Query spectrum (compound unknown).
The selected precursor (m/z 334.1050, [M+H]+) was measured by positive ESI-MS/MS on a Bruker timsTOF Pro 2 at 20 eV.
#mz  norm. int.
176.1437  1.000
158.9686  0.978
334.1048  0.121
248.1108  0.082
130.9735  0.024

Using [M+H]+, the arithmetic 334.1050 - 1.0073 gives 333.0977 Da for M.
Formula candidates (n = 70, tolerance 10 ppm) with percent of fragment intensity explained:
C13H20FN3O2S2 -1.1 ppm, 96%
C8H21ClFN7S2 +1.4 ppm, 99%
C16H19N3OS2 +2.3 ppm, 100%
C14H24NO2PS2 -2.7 ppm, 52%
C15H21ClFNO2S +3.5 ppm, 53%
C16H19N3OS2 explains the most fragment signal, so it is taken as the formula (+2.3 ppm, 9 rings plus double bonds).
Can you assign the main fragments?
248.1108 C14H18NOS+, loss of C2H2N2S
176.1437 C12H18N+, loss of C4H2N2OS2
158.9686 C4H3N2OS2+, loss of C12H17N
Which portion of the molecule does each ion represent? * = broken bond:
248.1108 *SCC(=O)N1CCC(Cc2ccccc2)CC1
176.1437 *N1CCC(Cc2ccccc2)CC1
158.9686 *C(=O)CSc1nncs1
ID: O=C(CSc1nncs1)N1CCC(Cc2ccccc2)CC1  FORMULA: C16H19N3OS2
